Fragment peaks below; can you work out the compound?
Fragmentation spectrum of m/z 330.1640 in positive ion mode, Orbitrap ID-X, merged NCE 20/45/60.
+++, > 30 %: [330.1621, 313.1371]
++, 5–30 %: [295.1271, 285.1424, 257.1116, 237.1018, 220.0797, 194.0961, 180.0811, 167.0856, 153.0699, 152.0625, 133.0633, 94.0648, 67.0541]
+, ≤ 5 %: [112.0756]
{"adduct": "[M+H]+", "precursor_ion": "C18H24N3OS+", "formula": "C18H23N3OS", "rdbe": "9", "groups": "amide; aniline nitrogen; benzene ring; piperidine; thiazole", "smiles": "CCCc1sc(N2CCCC(C(N)=O)C2)nc1-c1ccccc1"}
